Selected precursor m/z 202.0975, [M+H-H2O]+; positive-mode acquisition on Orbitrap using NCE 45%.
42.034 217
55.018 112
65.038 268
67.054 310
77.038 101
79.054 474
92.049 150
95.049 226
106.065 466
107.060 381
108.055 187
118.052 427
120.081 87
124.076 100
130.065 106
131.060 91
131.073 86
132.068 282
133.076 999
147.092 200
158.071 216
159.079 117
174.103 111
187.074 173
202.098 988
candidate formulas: C11H13N3O2 (+0.1 ppm), C6H14ClN7 (+4.0 ppm)
formula: C11H13N3O2
neutral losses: CH3 (a methyl radical) to 187.074, CO (carbon monoxide) to 174.103
smiles: Cc1cc(C(=O)O)c(C)n1-c1cnn(C)c1
